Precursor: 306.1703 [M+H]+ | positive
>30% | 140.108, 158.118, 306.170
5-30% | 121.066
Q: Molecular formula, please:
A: C17H23NO4
Q: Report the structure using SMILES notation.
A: COc1ccc(CC(=O)N2CCCCC2CCC(=O)O)cc1
Q: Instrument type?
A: Bruker timsTOF Pro 2
Q: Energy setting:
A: 20 eV
Q: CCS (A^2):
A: 172.2
